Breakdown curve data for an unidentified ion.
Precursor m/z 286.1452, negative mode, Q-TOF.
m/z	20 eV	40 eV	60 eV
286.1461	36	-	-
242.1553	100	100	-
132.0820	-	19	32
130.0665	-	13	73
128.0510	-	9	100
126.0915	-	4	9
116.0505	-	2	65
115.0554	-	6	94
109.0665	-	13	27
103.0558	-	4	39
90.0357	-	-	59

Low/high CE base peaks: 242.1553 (C16H20NO-) / 128.0510 (C9H6N-).
Question: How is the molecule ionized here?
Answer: [M-H]-
Question: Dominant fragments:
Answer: 242.1553 C16H20NO-, 132.0820 C9H10N-, 130.0665 C9H8N-, 128.0510 C9H6N-, 116.0505 C8H6N-, 115.0554 C9H7-, 109.0665 C7H9O-, 103.0558 C8H7-
Question: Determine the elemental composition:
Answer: C17H21NO3
Question: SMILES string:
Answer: C1CCC(CC(=O)N2CCCc3c(C(=O)O)cccc32)C1
